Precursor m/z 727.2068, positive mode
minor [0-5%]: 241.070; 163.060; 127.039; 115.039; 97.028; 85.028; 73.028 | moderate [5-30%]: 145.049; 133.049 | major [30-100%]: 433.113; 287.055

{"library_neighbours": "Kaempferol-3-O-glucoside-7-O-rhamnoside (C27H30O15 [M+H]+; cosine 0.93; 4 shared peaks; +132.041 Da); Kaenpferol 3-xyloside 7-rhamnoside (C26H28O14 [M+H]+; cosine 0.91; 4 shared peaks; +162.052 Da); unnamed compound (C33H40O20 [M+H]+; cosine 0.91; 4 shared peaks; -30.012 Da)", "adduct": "[M+H]+", "formula": "C32H38O19", "fragments": "433.113 C21H21O10+, 287.055 C15H11O6+, 145.049 C6H9O4+, 133.049 C5H9O4+, 85.028 C4H5O2+", "class": "Flavonoids / Flavonoid glycosides", "groups": "phenol; alcohol; glycoside; benzene ring", "smiles": "CC1OC(Oc2cc(O)c3c(=O)c(OC4OC(CO)C(OC5OC(CO)C(O)C(O)C5O)C4O)c(-c4ccc(O)cc4)oc3c2)C(O)C(O)C1O", "instrument": "Orbitrap ID-X", "collision_energy": "NCE 15"}
